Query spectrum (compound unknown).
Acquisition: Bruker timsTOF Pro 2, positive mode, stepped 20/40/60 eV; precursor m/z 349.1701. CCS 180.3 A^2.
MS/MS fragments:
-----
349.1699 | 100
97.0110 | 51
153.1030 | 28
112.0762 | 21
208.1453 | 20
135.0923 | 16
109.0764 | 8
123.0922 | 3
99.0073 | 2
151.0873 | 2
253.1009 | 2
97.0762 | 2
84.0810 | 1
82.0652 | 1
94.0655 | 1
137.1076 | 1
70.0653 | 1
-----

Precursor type [M+H]+; M(neutral) = 349.1701 - 1.0073 = 348.1628 Da.
55 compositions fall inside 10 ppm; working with C17H24N4O2S (+2.4 ppm; RDBE 8).
Fragments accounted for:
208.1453 C11H18N3O+, loss of C6H7NOS
153.1030 C8H13N2O+, loss of C9H12N2OS
135.0923 C8H11N2+, loss of C9H14N2O2S
112.0762 C6H10NO+, loss of C11H15N3OS
109.0764 C6H9N2+, loss of C11H16N2O2S
97.0110 C5H5S+, loss of C12H20N4O2
Candidate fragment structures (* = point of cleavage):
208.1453 *CN1CCOC(Cn2nc(C)cc2C)C1
135.0923 *CC(*)Cn1nc(C)cc1C
112.0762 *CC1CN(C*)CCO1
109.0764 *Cn1nc(C)cc1C
Best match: 2-{2-[(3,5-dimethyl-1H-pyrazol-1-yl)methyl]morpholin-4-yl}-N-[(thiophen-2-yl)methyl]acetamide (C17H24N4O2S), SMILES Cc1cc(C)n(CC2CN(CC(=O)NCc3cccs3)CCO2)n1
